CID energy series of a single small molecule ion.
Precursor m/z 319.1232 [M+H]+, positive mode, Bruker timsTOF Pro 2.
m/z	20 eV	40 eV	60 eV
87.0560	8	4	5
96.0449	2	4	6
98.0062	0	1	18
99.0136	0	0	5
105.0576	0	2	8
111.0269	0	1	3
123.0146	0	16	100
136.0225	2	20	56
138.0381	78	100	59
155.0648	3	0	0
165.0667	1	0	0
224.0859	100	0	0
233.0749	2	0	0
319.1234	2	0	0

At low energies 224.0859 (C10H14N3OS+) dominates the spectrum; 123.0146 (C6H5NS+) does so at high energies.
{"fragments": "224.0859 C10H14N3OS+, 138.0381 C7H8NS+, 136.0225 C7H6NS+, 123.0146 C6H5NS+, 98.0062 C4H4NS+", "formula": "C15H18N4O2S", "smiles": "O=C(NCCOc1cccnc1)NC(c1nccs1)C1CC1"}
